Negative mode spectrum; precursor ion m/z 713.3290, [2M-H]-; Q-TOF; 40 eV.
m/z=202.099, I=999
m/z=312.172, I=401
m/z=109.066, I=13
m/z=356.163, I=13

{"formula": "C19H23N3O4", "fragments": "312.172 C18H22N3O2-; 202.099 C11H12N3O-", "smiles": "O=C(O)C(C(=O)Nc1ccc2[nH]c(C3CCCO3)nc2c1)C1CCCC1"}
